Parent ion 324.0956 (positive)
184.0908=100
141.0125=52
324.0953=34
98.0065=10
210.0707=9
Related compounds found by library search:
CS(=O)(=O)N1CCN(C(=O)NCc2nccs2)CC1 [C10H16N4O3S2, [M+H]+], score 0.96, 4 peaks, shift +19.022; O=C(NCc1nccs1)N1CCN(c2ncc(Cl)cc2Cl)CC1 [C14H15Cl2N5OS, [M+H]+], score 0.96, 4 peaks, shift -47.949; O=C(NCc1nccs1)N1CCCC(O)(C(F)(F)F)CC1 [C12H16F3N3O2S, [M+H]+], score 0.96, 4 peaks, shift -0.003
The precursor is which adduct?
[M+H]+
Computed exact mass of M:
323.0875
Molecular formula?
C13H17N5OS2
Chemical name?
4-(4-methyl-1,3-thiazol-2-yl)-N-[(1,3-thiazol-2-yl)methyl]piperazine-1-carboxamide
Top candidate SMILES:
Cc1csc(N2CCN(C(=O)NCc3nccs3)CC2)n1
MS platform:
Bruker timsTOF Pro 2
Which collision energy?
20 eV
Collision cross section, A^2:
163.1
